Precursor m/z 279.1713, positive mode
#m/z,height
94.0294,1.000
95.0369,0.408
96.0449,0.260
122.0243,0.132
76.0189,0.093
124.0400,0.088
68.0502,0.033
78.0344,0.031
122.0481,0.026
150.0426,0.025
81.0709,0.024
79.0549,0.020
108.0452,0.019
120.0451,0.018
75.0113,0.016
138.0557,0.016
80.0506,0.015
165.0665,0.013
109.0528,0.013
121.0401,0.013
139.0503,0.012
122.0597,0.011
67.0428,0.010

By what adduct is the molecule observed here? [M+H]+. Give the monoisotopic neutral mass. 278.1630. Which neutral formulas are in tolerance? C15H22N2O3 (+3.5 ppm), C13H19FN6 (-5.4 ppm), C15H22F4 (-6.3 ppm); 14 CHNOPSFCl formulas within 10 ppm. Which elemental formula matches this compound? C15H22N2O3. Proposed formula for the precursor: C15H23N2O3+. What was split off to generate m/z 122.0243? C9H19NO. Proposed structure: c1ncc(C(=O)N(CCOC)C2CCC(C)C2)cc1O. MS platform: Bruker timsTOF Pro 2. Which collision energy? 60 eV. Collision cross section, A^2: 173.0.
